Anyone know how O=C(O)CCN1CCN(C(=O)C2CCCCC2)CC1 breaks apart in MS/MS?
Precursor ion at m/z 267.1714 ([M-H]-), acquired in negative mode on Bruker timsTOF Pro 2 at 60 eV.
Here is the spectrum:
125.0975/0.06 [C8H13O-]
126.0936/0.10 [C7H12NO-]
140.1090/1.00 [C8H14NO-]
